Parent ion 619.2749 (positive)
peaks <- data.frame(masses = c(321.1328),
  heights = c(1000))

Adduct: [2M+Na]+
Neutral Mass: 298.1430
Formula: C16H18N4O2
Instrument: Bruker timsTOF Pro 2
Collision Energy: 40 eV
Ccs: 244.1
